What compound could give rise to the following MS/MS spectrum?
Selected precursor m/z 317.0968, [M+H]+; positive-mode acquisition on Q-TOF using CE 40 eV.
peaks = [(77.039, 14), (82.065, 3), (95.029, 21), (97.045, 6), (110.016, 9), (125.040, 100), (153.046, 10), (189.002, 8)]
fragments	189.002 C7H6FO3S+; 125.040 C7H6FO+; 110.016 C6H3FO+; 95.029 C6H4F+; 77.039 C6H5+
formula	C13H17FN2O4S
groups	amide; methoxy; sulfonamide; benzene ring; pyrrolidine; aryl fluoride
smiles	COc1cc(S(=O)(=O)N2CC(C)C(C(N)=O)C2)ccc1F
